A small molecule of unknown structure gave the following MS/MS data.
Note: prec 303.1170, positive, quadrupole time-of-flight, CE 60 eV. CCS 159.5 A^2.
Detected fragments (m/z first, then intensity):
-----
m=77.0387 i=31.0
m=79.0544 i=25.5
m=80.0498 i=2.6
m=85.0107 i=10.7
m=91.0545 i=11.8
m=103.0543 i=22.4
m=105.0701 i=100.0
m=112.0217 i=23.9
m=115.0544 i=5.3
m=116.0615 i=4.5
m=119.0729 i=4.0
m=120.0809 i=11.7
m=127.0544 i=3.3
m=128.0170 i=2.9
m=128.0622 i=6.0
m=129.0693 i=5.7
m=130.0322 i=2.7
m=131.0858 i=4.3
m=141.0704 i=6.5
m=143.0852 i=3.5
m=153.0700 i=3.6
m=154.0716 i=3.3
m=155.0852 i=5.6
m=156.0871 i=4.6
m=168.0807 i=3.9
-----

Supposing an [M+H-H2O]+ ion, M works out to 303.1170 + 17.0033 = 320.1203 Da.
56 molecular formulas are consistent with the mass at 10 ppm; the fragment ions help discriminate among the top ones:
C13H21FN2O4S -1.0 ppm, 89%
C16H20N2O3S +2.6 ppm, 94%
C10H21N6O2PS +5.8 ppm, 91%
The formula C16H20N2O3S best accounts for the observed fragments, at +2.6 ppm and RDBE 8.
Reading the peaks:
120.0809 C8H10N+, loss of C8H9NO2S
119.0729 C8H9N+, loss of C8H10NO2S
112.0217 C5H6NS+, loss of C11H13NO2
105.0701 C8H9+, loss of C8H10N2O2S
103.0543 C8H7+, loss of C8H12N2O2S
91.0545 C7H7+, loss of C9H12N2O2S; benzyl/tropylium
79.0544 C6H7+, loss of C10H12N2O2S
77.0387 C6H5+, loss of C10H14N2O2S; phenyl
Possible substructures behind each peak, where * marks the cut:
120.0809 *Cc1cccc(CN*)c1
119.0729 *Cc1cccc(CN*)c1
105.0701 *Cc1cccc(C*)c1
103.0543 *Cc1cccc(C*)c1
Identified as c1(C)sc(=O)n(CCC(=O)NCc2cccc(CO)c2)c1C (molecular formula C16H20N2O3S).
